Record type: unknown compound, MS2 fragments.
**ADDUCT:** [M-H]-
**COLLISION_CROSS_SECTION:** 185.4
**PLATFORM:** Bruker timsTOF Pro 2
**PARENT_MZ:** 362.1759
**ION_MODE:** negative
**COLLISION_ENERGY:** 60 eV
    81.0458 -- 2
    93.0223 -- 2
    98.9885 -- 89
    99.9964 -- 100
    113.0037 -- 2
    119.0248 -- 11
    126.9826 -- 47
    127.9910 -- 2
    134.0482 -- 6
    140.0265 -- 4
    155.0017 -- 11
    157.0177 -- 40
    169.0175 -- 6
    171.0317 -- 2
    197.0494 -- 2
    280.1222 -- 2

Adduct [M-H]- -> M = 362.1759 + 1.0073 = 363.1832 Da
Elemental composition C18H26ClN5O (+1.6 ppm, RDBE 8), picked from 49 formulas within 10 ppm.
Fragment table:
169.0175 C7H6ClN2O-, loss of C11H19N3
157.0177 C6H6ClN2O-, loss of C12H19N3
155.0017 C6H4ClN2O-, loss of C12H21N3
119.0248 C6H3N2O-, loss of C12H22ClN3
99.9964 C4H3ClN-, loss of C14H22N4O
98.9885 C4H2ClN-, loss of C14H23N4O
The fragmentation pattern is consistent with CCN1CCCC(CN(C)C(=O)c2cc(Cl)c[nH]2)C1c1cnn(C)c1, formula C18H26ClN5O.
